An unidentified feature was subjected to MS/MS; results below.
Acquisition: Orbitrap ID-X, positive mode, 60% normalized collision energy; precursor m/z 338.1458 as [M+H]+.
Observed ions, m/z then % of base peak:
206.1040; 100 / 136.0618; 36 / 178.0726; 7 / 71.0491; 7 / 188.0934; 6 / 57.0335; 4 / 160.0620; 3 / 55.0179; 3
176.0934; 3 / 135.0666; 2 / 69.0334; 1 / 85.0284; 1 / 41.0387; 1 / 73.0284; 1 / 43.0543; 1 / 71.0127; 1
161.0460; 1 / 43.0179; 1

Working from [M+H]+: M = 338.1458 - 1.0073 = 337.1385 Da.
25 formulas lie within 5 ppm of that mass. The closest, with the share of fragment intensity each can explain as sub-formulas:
C14H19N5O5 -0.3 ppm, 100%
C15H23N5S2 -2.9 ppm, 89%
C15H20FN5OS +3.7 ppm, 98%
C15H15N9O -4.2 ppm, 98%
m/z 85.0284 cannot arise from C15H15N9O, but from C14H19N5O5 it is readily C4H5O2+.
The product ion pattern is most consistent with C14H19N5O5 (mass error -0.3 ppm, RDBE 8).
Reading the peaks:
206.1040 C9H12N5O+, loss of an anhydropentose (C5H8O4)
188.0934 C9H10N5+, loss of C5H10O5
178.0726 C7H8N5O+, loss of C7H12O4
136.0618 C5H6N5+, loss of C9H14O5; protonated adenine
71.0491 C4H7O+, loss of C10H13N5O4
Suggested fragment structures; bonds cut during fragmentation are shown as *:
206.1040 *n1cnc2c(NC3CCOC3)ncnc21
136.0618 *Nc1ncnc2c1ncn2*
71.0491 *C1CCOC1
Matched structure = Tecadenoson, C14H19N5O5, OCC1OC(n2cnc3c(NC4CCOC4)ncnc32)C(O)C1O
